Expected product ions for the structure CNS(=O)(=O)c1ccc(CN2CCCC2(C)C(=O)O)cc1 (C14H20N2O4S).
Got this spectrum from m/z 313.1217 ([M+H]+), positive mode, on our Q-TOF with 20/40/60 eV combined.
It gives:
120.081 <999>
313.122 <441>
267.116 <123>
184.043 <71>
91.055 <37>
84.081 <32>
119.073 <28>
77.039 <27>
107.049 <26>
CCS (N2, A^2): 177.2
